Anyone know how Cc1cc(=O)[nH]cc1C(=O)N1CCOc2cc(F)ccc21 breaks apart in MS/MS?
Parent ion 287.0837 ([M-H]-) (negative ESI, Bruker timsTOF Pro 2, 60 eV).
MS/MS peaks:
strong (>30%): 107.038 111.026 116.014 125.029 126.037 136.021 150.036 152.052
medium (5-30%): 91.019 102.036 106.030 108.045 130.031 134.041
weak (<5%): 95.031 110.017
CCS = 166.1
